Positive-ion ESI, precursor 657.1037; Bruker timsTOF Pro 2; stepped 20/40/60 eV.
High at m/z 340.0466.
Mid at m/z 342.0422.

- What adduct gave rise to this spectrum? [2M+Na]+
- Elemental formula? C15H12ClN3O3
